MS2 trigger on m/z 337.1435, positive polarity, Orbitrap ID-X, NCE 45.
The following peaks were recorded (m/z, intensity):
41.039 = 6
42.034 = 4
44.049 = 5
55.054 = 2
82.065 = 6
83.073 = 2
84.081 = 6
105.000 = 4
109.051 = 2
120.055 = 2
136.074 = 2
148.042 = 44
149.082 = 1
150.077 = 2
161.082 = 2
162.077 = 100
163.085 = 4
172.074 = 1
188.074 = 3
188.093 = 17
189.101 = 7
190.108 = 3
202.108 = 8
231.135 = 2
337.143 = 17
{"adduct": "[M+H]+", "neutral_mass": "336.1368", "formula": "C14H20N6O2S", "rdbe": "8", "smiles": "Cc1cc(N2CC(CN(C)S(=O)(=O)C3CC3)C2)n2ncnc2n1"}
